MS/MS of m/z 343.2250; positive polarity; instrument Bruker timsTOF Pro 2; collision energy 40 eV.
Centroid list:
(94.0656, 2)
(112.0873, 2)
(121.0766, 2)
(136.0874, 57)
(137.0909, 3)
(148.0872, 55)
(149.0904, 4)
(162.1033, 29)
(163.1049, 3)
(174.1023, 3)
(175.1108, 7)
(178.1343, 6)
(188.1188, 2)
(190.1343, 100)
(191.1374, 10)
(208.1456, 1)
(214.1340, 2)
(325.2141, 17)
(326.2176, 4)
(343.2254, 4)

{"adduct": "[M+H]+", "neutral_mass": "342.2168", "precursor_ion": "C18H27N6O+", "fragments": "325.2141 C18H25N6+, 190.1343 C11H16N3+, 178.1343 C10H16N3+, 174.1023 C10H12N3+, 162.1033 C9H12N3+, 148.0872 C8H10N3+, 136.0874 C7H10N3+", "neutral_losses": "H2O (water) to 325.2141", "formula": "C18H26N6O", "rdbe": "9", "groups": "alcohol, aniline nitrogen", "smiles": "CC(C)c1nnc(C2CC(O)C(CNc3cc4c(nn3)CCC4)C2)[nH]1"}
